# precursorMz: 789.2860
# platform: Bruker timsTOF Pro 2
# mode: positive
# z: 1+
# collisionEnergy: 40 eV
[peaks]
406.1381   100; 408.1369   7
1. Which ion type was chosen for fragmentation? [2M+Na]+
2. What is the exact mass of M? 383.1479
3. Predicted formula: C18H23F2N3O2S
